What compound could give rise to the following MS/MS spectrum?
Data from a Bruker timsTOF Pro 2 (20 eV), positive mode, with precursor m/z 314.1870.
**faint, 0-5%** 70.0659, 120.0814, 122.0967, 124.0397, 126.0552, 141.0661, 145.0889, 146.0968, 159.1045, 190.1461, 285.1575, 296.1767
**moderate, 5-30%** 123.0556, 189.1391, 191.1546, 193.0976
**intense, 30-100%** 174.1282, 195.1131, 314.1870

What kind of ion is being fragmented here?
[M+H]+
Candidate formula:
C18H23N3O2
Write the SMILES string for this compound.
c1(C)cc(CC(=O)N2Cc3ccccc3N(C)CC2CC)no1
